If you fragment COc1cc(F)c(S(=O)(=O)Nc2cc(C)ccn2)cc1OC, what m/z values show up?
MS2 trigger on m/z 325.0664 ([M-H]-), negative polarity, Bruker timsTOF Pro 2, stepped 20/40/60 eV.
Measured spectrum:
1) [118.0290] 68
2) [146.0243] 142
3) [181.0767] 59
4) [183.0562] 271
5) [184.0767] 56
6) [211.0518] 270
7) [211.0870] 73
8) [245.0394] 505 (C12H9N2O2S-)
9) [275.0137] 118 (C12H7N2O4S-)
10) [290.0367] 178 (C13H10N2O4S-)
11) [305.0610] 999 (C14H13N2O4S-)
12) [325.0666] 117 (C14H14FN2O4S-)
Ion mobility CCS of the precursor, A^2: 173.6
